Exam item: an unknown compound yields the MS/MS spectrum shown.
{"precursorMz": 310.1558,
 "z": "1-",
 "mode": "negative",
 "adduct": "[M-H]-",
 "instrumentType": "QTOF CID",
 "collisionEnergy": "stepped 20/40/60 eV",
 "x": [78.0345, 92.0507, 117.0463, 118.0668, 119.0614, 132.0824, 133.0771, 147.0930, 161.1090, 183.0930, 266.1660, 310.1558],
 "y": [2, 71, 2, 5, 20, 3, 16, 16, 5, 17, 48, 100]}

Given [M-H]-, one obtains M = 310.1558 + 1.0073 = 311.1631 Da.
How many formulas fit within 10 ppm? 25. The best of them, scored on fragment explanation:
C8H19F2N9O2 +0.3 ppm, 79%
C18H21N3O2 -1.0 ppm, 100%
C15H22FN3O3 -4.6 ppm, 92%
Formula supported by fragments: C18H21N3O2, -1.0 ppm, RDBE 10.
Can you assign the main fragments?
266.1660 C17H20N3-, loss of carbon dioxide (CO2)
183.0930 C12H11N2-, loss of C6H9NO2
147.0930 C9H11N2-, loss of C9H9NO2
133.0771 C8H9N2-, loss of C10H11NO2
119.0614 C7H7N2-, loss of C11H13NO2
118.0668 C8H8N-, loss of C10H12N2O2
92.0507 C6H6N-, loss of C12H14N2O2
Substructures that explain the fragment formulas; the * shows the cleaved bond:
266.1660 *c1cccnc1CN1CCN(c2ccccc2)C(C)C1
The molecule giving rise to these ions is CC1CN(Cc2ncccc2C(=O)O)CCN1c1ccccc1 (C18H21N3O2).
